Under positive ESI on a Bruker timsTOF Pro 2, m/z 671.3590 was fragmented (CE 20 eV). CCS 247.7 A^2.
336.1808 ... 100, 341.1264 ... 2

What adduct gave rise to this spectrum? [2M+H]+
Formula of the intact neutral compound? C19H21N5O
Annotated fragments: 336.1808 C19H22N5O+
